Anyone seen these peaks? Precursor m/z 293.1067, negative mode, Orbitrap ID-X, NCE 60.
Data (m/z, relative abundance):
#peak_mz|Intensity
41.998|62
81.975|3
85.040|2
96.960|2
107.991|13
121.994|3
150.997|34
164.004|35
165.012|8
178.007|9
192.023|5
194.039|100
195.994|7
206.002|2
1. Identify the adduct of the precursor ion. [M-H]-
2. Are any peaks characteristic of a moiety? 41.998 = cyanate
3. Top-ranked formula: C13H18N4O2S
4. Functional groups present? amide; primary amine; thiophene; pyrimidine
5. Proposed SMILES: c1cc2[nH]c(CN(C)C(=O)C(N)CCC)nc(=O)c2s1
